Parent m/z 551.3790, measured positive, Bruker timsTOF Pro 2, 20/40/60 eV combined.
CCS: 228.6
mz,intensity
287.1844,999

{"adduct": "[2M+Na]+", "formula": "C14H24N4O", "fragments": "287.1844 C14H24N4NaO+"}
